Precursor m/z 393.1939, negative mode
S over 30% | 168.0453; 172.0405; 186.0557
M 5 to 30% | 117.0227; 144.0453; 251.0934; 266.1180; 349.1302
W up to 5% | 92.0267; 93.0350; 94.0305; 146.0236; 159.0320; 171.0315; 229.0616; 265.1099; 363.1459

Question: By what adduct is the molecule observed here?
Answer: [M-H]-
Question: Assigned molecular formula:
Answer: C22H26N4O3
Question: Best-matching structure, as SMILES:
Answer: CCOc1cc2c(c3[nH]c(C(=O)NCc4ccc(N(C)C)nc4)cc13)OC(C)C2
Question: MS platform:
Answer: Bruker timsTOF Pro 2
Question: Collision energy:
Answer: 60 eV
Question: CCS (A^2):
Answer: 214.2
